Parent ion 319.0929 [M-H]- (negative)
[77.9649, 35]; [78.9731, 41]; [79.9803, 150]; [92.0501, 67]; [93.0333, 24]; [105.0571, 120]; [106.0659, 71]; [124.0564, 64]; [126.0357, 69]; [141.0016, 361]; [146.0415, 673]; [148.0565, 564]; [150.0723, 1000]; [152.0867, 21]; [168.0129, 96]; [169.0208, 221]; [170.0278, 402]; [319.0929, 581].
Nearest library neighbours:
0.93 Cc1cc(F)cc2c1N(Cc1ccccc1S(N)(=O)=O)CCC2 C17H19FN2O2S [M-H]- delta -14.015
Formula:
C16H17FN2O2S
Precursor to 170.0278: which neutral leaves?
C9H8FN
Structure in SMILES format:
NS(=O)(=O)c1ccccc1CN1CCCc2cc(F)ccc21
Instrument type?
Bruker timsTOF Pro 2
CE:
40 eV
Collision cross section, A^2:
174.9
